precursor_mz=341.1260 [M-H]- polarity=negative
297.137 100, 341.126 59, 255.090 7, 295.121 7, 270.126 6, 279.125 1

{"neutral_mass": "342.1328", "candidate_formulas": "C17H18N4O4 (+1.4 ppm), C12H27ClN4OS2 (+5.2 ppm), C16H22O8 (+5.3 ppm), C11H27N4O2PS2 (+5.8 ppm), C15H28Cl2O4 (-9.3 ppm); 67 CHNOPSFCl formulas within 10 ppm", "formula": "C17H18N4O4", "smiles": "CC(C)(C(=O)O)n1cc(NC(=O)c2ccc3c(c2)CCC(=O)N3)cn1", "instrument": "Bruker timsTOF Pro 2", "collision_energy": "20 eV", "ccs": "178.0"}
